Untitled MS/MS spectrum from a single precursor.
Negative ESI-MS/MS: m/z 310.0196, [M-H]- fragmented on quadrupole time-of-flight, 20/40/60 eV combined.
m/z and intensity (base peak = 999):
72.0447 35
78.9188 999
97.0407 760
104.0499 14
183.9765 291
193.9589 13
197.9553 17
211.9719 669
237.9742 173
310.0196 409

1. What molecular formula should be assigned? C12H14BrN3O2
2. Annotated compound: (4-bromo-2-{[(5-ethyl-1,3,4-oxadiazol-2-yl)methyl]amino}phenyl)methanol
3. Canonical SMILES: CCc1nnc(CNc2cc(Br)ccc2CO)o1
